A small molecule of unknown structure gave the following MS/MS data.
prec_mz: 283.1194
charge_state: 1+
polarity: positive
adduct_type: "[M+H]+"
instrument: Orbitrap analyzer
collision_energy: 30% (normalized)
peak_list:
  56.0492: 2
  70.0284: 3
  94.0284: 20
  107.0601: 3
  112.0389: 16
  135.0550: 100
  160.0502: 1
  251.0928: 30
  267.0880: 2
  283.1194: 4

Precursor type [M+H]+; M(neutral) = 283.1194 - 1.0073 = 282.1121 Da.
Candidates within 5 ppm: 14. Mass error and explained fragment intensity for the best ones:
C15H14N4O2 +1.6 ppm, 100%
C12H15FN4O3 -2.5 ppm, 100%
C13H19N2O3P -4.3 ppm, 81%
Tie-break: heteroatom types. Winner C15H14N4O2 (+1.6 ppm, RDBE 11); runner-up C12H15FN4O3 needs more element kinds.
MS2 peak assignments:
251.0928 C14H11N4O+, loss of methanol (CH4O)
135.0550 C7H7N2O+, loss of C8H8N2O
Substructures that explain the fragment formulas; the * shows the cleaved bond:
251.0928 *c1ccccc1-c1noc(-c2cnc(C)nc2C)n1
This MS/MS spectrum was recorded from c1cccc(OC)c1-c1noc(-c2cnc(C)nc2C)n1, which has the formula C15H14N4O2.
